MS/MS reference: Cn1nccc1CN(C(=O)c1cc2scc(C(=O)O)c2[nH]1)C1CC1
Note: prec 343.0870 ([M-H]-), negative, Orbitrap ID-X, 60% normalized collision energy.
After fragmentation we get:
above 30% of base peak: 147.986 [C7H2NOS-], 88.019
5-30%: 120.999 [C6H3NS-], 119.991 [C6H2NS-], 92.980
below 5%: 135.986 [C6H2NOS-], 50.003 [C3N-]
